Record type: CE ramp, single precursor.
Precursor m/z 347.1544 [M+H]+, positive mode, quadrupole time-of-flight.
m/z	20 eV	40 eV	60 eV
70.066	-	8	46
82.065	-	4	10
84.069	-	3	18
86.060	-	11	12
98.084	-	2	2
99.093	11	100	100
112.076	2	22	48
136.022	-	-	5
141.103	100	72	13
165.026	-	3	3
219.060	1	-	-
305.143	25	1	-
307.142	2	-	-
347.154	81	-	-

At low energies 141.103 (C7H13N2O+) dominates the spectrum; 99.093 (C5H11N2+) does so at high energies.
Fragment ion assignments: 305.143 C15H21N4OS+; 141.103 C7H13N2O+; 112.076 C6H10NO+; 99.093 C5H11N2+; 86.060 C4H8NO+; 84.069 C4H8N2+; 70.066 C4H8N+
What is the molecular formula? C17H22N4O2S
What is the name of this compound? 2-(4-acetylpiperazin-1-yl)-N-[2-(1,3-benzothiazol-2-yl)ethyl]acetamide
Proposed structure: CC(=O)N1CCN(CC(=O)NCCc2nc3ccccc3s2)CC1
